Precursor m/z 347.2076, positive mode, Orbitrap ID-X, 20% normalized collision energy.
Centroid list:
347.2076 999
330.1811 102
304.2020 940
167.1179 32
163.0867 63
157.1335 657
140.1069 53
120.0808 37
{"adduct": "[M+H]+", "neutral_losses": "H3N (ammonia) to 330.1811, CHNO (isocyanic acid) to 304.2020", "formula": "C18H26N4O3", "rdbe": "8", "groups": "amide, tertiary amine, urea, benzene ring, morpholine, pyrrolidine", "smiles": "NC(=O)NC(Cc1ccccc1)C(=O)NCC1CN2CCCC2CO1"}
